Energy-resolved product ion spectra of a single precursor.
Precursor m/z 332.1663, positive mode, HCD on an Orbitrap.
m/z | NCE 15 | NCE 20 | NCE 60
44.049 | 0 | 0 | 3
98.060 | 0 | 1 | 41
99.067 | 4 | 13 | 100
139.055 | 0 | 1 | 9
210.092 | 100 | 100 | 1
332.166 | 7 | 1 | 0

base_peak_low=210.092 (C11H13FNO2+); base_peak_high=99.067 (C5H9NO+)
ADDUCT: [M+H]+
FRAGMENTS: 210.092 C11H13FNO2+, 99.067 C5H9NO+, 98.060 C5H8NO+
FORMULA: C19H22FNO3
SMILES: Cc1cc(C)cc(OCCNC(=O)C(C)Oc2ccccc2F)c1
